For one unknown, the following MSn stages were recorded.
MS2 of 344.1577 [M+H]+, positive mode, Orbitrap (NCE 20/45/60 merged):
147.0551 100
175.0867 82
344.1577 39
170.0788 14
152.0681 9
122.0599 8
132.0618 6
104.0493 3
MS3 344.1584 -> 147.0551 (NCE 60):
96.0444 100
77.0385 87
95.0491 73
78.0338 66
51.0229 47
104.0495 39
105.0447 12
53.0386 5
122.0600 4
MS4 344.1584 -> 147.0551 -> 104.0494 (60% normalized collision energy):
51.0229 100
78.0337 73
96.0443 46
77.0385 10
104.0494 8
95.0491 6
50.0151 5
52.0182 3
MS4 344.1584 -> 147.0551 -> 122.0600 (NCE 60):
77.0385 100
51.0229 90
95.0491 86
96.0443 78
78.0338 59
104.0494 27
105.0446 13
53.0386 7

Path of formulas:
C16H21F3N3O2+ -(C8H14F3NO)-> C8H7N2O+ -(CHNO)-> C7H6N+
Question: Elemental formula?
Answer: C16H20F3N3O2
Question: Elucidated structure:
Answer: O=C(Nc1ccc(C2CCC2)cn1)N1CCC(O)(C(F)(F)F)CC1
